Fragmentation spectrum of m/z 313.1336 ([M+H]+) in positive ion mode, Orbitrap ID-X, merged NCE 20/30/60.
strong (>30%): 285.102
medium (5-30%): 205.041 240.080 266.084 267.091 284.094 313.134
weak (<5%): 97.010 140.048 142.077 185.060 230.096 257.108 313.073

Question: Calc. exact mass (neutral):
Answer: 312.1263
Question: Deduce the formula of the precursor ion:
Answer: C21H17N2O+
Question: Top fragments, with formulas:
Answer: 285.102 C19H13N2O+; 284.094 C19H12N2O+; 267.091 C19H11N2+; 266.084 C19H10N2+; 240.080 C18H10N+
Question: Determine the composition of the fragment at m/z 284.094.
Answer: C19H12N2O+
Question: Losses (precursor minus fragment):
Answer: C2H4 (ethylene) to 285.102, C2H6O (ethanol) to 267.091
Question: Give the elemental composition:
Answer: C21H16N2O
Question: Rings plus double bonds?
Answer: 15
Question: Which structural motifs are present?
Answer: nitrile; benzene ring; pyridine
Question: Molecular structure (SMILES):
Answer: CCOc1nc2c(c(-c3ccccc3)c1C#N)Cc1ccccc1-2
